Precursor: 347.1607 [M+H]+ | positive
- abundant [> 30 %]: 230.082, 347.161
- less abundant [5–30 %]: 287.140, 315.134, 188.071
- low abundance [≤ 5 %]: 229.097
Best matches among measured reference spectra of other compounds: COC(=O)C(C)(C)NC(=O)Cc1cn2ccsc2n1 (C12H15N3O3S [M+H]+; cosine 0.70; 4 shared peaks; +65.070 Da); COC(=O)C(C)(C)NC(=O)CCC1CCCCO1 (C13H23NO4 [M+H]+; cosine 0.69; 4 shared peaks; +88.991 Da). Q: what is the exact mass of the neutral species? 346.1529. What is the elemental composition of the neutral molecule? C18H22N2O5. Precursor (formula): C18H23N2O5+. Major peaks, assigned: 315.134 C17H19N2O4+; 287.140 C16H19N2O3+; 230.082 C13H12NO3+; 229.097 C13H13N2O2+; 188.071 C11H10NO2+. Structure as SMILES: COC(=O)C(C)(C)NC(=O)CCc1ncc(-c2ccc(OC)cc2)o1. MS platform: Bruker timsTOF Pro 2. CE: 20 eV. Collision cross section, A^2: 189.1.
